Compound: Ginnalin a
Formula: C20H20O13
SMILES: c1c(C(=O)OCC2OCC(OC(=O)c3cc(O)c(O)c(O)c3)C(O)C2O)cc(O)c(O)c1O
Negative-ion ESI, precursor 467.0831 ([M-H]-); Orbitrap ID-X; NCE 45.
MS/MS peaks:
low abundance [below 5%]	107.014 [C6H3O2-], 139.004 [C6H3O4-], 140.011 [C6H4O4-], 141.019 [C6H5O4-], 285.113, 467.085 [C20H19O13-]
less abundant [5-30%]	123.009 [C6H3O3-], 124.016 [C6H4O3-], 151.004 [C7H3O4-], 168.006 [C7H4O5-], 211.025 [C9H7O6-], 297.061 [C13H13O8-]
abundant [above 30% of base peak]	125.024 [C6H5O3-], 169.014 [C7H5O5-], 315.071 [C13H15O9-]
